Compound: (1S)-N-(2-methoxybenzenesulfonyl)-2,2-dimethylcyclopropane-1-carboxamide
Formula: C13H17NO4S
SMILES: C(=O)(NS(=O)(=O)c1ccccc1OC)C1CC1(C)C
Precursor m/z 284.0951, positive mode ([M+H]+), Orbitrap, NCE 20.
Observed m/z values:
> 30 %:
97.065 / 189.022
5–30 %:
69.070 / 79.054 / 171.011
≤ 5 %:
95.049 / 123.044 / 155.016 / 188.038 / 284.096
